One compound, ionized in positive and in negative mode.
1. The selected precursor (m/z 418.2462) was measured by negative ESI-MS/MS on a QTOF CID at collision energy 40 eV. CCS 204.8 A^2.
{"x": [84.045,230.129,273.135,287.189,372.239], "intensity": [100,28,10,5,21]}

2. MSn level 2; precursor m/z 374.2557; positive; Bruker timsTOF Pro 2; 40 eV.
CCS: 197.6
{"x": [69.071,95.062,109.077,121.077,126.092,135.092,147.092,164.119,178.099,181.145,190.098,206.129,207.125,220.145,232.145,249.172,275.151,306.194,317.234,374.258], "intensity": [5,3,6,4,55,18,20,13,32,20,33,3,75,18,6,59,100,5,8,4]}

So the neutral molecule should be 373.2480 from 418.2462 as [M+HCOO]-; 373.2484 from 374.2557 as [M+H]+.
formula: C20H31N5O2
fragments: from the [M+HCOO]- precursor, 372.239 C20H30N5O2-, 287.189 C16H23N4O-, 273.135 C14H17N4O2-, 230.129 C13H16N3O-, 84.045 C4H6NO-
smiles: CN(C(=O)N1CC(CNC(=O)C2CC2)C(c2cncn2C)C1)C1CCCC1
